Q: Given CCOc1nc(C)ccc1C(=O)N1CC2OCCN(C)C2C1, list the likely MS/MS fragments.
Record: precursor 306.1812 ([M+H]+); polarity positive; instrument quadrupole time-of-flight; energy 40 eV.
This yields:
	80.0505 : 4% [C5H6N+]
	92.0504 : 3% [C6H6N+]
	108.0448 : 9% [C6H6NO+]
	120.0451 : 4% [C7H6NO+]
	136.0399 : 100% [C7H6NO2+]
	138.0559 : 4% [C7H8NO2+]
	164.0713 : 29% [C9H10NO2+]
Ion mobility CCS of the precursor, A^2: 179.3
